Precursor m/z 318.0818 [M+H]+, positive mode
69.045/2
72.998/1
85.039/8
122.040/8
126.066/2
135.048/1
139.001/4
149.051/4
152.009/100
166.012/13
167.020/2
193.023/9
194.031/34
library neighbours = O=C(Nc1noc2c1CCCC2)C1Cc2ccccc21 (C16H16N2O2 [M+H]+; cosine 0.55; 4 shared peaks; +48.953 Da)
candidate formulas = C14H12FN5OS (-0.4 ppm), C13H19NO4S2 (-3.2 ppm), C8H15Cl2F2N7 (+3.5 ppm); 30 CHNOPSFCl formulas within 5 ppm
formula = C14H12FN5OS
precursor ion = C14H13FN5OS+
fragments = 194.031 C9H7FN2S+; 193.023 C9H6FN2S+; 85.039 C3H5N2O+
class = Azoles / Thiazoles
smiles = Fc1ccc(-c2csc(NN=C(C)c3nonc3C)n2)cc1
instrument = Orbitrap ID-X
collision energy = 60% (normalized)
